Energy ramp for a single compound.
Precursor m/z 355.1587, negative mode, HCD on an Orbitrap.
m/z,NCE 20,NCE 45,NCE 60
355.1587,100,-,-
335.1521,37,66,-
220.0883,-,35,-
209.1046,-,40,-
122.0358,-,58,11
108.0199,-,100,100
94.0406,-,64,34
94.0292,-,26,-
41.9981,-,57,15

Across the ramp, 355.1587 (C16H21F2N4O3-) is the base peak at the low end and 108.0199 (C4H2N3O-) at the high end.
{"adduct": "[M-H]-", "fragments": "335.1521 C16H20FN4O3-, 209.1046 C9H13N4O2-, 122.0358 C5H4N3O-, 108.0199 C4H2N3O-, 94.0406 C4H4N3-, 94.0292 C5H4NO-, 41.9981 CNO-", "formula": "C16H22F2N4O3", "smiles": "O=C(Nc1ccn(CC(=O)N2CCOCC2)n1)C1CCC(F)(F)CC1"}
